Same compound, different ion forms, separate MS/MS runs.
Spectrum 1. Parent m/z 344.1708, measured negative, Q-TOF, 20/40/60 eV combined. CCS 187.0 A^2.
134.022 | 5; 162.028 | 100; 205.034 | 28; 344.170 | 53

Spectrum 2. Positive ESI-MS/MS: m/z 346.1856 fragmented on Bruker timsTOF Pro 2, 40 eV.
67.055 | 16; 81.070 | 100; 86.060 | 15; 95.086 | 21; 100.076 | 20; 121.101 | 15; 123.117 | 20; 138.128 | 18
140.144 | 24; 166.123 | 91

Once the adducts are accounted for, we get 345.1781 from 344.1708 as [M-H]-; 345.1783 from 346.1856 as [M+H]+.
Formula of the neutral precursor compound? C15H22F3N5O. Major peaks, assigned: from the [M-H]- precursor, 205.034 C6H4F3N4O-, 162.028 C5H3F3N3-. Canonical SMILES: CC(NC(=O)N1CCC(C2CCCC2)C1)c1nnc(C(F)(F)F)[nH]1.
